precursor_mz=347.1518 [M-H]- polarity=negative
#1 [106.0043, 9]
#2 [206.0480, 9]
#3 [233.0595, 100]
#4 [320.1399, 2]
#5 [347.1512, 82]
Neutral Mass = 348.1586
Candidate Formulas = C12H22ClFN8O (+0.5 ppm), C20H20N4O2 (+1.3 ppm), C14H26Cl2N6 (-1.5 ppm), C17H21FN4O3 (-2.0 ppm), C13H25FN6S2 (+7.1 ppm); 61 CHNOPSFCl formulas within 10 ppm
Formula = C20H20N4O2
Fragments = 206.0480 C13H6N2O-, 106.0043 C4N3O-
Smiles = N#Cc1nc(-c2cccc3ccccc23)oc1NCCN1CCOCC1
Instrument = Bruker timsTOF Pro 2
Collision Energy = 20/40/60 eV combined
Ccs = 194.1
